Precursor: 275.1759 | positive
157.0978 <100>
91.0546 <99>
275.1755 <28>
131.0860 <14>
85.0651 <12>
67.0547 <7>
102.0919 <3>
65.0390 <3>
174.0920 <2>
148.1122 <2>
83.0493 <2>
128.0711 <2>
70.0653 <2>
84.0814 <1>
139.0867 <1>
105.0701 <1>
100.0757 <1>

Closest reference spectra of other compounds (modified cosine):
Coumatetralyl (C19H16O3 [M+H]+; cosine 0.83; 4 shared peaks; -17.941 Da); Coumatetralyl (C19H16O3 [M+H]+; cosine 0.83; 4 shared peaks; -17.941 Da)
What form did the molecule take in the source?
[M+H]+
Calculate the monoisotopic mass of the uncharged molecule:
274.1681
MolecularFormula:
C16H22N2O2
MS2 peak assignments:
157.0978 C7H13N2O2+, 131.0860 C10H11+, 91.0546 C7H7+
Moieties:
urea, benzene ring
Structure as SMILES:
CC1CN(C(=O)NC2CCCOC2)C1c1ccccc1
Which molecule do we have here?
3-methyl-N-(oxan-3-yl)-2-phenylazetidine-1-carboxamide
Which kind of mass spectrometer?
Bruker timsTOF Pro 2
Which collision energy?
stepped 20/40/60 eV
CCS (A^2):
162.8
